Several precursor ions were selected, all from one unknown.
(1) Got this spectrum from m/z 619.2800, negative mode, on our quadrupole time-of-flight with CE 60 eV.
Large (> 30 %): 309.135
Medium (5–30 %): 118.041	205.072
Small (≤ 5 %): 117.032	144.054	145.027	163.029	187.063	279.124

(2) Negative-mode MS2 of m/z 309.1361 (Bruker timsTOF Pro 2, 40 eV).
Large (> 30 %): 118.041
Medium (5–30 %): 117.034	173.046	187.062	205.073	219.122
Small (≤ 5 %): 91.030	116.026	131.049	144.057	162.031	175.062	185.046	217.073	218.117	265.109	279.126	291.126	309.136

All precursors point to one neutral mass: 310.1436 from 619.2800 as [2M-H]-, 310.1434 from 309.1361 as [M-H]-.
{"formula": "C17H18N4O2", "fragments": "from the [2M-H]- precursor, 309.135 C17H17N4O2-, 205.072 C9H9N4O2-, 118.041 C6H4N3-", "smiles": "C(CN(CCO)C(=O)c1ccc2nc[nH]c2n1)c1ccccc1"}
